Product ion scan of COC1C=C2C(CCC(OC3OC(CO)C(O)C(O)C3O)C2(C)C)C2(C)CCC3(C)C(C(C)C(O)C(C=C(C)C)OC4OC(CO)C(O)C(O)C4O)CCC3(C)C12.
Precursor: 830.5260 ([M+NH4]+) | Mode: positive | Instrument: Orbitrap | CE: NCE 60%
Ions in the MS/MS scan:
69.0696 822 C5H9+
81.0696 999 C6H9+
85.0281 476 C4H5O2+
91.0540 423 C7H7+
93.0696 730 C7H9+
95.0853 870 C7H11+
105.0696 531 C8H9+
107.0852 796 C8H11+
119.0852 972 C9H11+
121.1009 552 C9H13+
133.1009 565 C10H13+
145.1010 888 C11H13+
147.1168 630 C11H15+
157.1008 551 C12H13+
159.1167 703 C12H15+
161.1322 758 C12H17+
171.1167 518 C13H15+
173.1324 422 C13H17+
187.1483 570 C14H19+
199.1480 415 C15H19+
